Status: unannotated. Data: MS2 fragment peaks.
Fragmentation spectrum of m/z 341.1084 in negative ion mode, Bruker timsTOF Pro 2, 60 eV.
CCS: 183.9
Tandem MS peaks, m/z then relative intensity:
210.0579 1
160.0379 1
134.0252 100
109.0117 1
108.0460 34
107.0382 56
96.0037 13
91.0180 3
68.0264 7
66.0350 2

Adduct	[M-H]-
Neutral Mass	342.1150
Formula	C17H18N4O2S
Groups	amide; benzene ring; thiophene
Smiles	c1sccc1CCC(=O)Nc1cccc(OCCn2cncn2)c1
